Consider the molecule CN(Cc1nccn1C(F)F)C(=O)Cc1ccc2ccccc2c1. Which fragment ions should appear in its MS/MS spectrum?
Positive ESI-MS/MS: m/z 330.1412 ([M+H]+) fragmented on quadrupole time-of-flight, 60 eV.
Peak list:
69.045 (118), 81.045 (76), 115.055 (364), 119.042 (840), 131.042 (87), 141.071 (999)
Collision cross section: 174.2
